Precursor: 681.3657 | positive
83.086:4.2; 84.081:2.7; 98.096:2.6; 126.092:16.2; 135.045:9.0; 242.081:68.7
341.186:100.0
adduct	[2M+H]+
formula	C20H24N2O3
groups	amide; benzene ring; piperidine; furan
smiles	Cc1cc(C(=O)N2CCCC(C)C2)ccc1NC(=O)c1occc1C
instrument	Bruker timsTOF Pro 2
collision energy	60 eV
ccs	264.9
